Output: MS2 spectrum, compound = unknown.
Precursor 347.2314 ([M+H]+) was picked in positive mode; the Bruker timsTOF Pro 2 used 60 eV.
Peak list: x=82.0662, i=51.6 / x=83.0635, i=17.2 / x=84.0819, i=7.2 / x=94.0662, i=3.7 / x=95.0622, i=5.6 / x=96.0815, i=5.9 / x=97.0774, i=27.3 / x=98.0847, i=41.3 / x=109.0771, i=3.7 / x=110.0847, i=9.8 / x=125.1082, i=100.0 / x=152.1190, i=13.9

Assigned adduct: [M+H]+. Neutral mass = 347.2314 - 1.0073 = 346.2241 Da.
19 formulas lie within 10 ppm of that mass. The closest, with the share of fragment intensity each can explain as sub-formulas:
C13H27FN8O2 +0.1 ppm, 94%
C16H26N8O +3.4 ppm, 94%
C20H30N2O3 -4.4 ppm, 94%
C16H34N4S2 +4.7 ppm, 94%
C15H30N4O5 +7.2 ppm, 94%
Spectrum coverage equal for C16H26N8O and C20H30N2O3. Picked C16H26N8O, +3.4 ppm, RDBE 8.
Interpretation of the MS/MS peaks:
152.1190 C8H14N3+, loss of C8H13N5O
125.1082 C7H13N2+, loss of C9H14N6O
110.0847 C6H10N2+, loss of C10H17N6O
98.0847 C5H10N2+, loss of C11H17N6O
97.0774 C5H9N2+, loss of C11H18N6O
84.0819 C5H10N+, loss of C11H17N7O
82.0662 C5H8N+, loss of C11H19N7O
Possible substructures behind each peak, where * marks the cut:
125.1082 *CN1CCN(C(*)C)CC1
110.0847 *C(C)N1CCN(*)CC1
98.0847 *CN1CCN(*)CC1
97.0774 *CN1CCN(*)CC1
Pretty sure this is c1(C(C)N2CCN(Cc3nnnn3C3CC3)CC2)nc(C(C)C)no1 - formula checks out as C16H26N8O.
